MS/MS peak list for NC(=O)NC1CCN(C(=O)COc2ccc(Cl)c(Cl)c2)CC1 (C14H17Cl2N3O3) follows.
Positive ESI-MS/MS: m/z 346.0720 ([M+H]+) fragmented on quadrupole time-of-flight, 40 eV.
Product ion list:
[
mz:80.050 ab:213
mz:82.065 ab:370
mz:83.073 ab:338
mz:84.081 ab:311
mz:97.090 ab:173
mz:99.069 ab:152
mz:111.000 ab:178
mz:111.056 ab:327
mz:125.084 ab:229
mz:126.092 ab:1000
mz:127.087 ab:162
mz:139.088 ab:789
mz:144.961 ab:218
mz:146.976 ab:224
mz:153.068 ab:135
mz:168.090 ab:180
mz:174.972 ab:788
mz:258.043 ab:109
]
CCS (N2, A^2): 177.6
